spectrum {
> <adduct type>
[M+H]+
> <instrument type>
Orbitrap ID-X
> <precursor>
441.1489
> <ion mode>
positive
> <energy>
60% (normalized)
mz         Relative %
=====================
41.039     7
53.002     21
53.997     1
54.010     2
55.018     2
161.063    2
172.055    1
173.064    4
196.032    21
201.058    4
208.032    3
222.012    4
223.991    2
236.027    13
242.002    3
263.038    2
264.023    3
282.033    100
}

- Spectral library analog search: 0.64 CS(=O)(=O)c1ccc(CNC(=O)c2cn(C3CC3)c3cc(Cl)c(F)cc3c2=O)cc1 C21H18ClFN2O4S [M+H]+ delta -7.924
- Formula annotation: C23H22ClFN4O2
- Identify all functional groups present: amide; benzene ring; pyridine; piperazine; aryl fluoride; aryl chloride
- Please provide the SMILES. Cc1ccncc1N1CCN(C(=O)c2cn(C3CC3)c3cc(Cl)c(F)cc3c2=O)CC1
